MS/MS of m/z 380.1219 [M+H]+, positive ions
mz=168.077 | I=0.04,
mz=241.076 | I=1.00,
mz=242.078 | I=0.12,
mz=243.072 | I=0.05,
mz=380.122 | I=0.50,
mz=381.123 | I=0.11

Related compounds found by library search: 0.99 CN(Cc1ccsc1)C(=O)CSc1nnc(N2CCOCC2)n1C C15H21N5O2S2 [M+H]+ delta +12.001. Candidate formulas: C16H21N5O2S2 (+2.5 ppm), C16H16ClF2N7 (+5.9 ppm), C11H21F4N5OS2 (+6.0 ppm), C23H16F3NO (-10.0 ppm); 125 CHNOPSFCl formulas within 10 ppm. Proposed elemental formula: C16H21N5O2S2. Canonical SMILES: Cn1c(SCC(=O)N2CCc3sccc3C2)nnc1N1CCOCC1. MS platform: Bruker timsTOF Pro 2. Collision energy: 20 eV. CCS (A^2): 193.8.
